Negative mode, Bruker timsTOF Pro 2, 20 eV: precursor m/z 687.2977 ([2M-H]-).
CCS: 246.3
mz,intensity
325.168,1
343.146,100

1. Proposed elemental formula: C19H21FN2O3
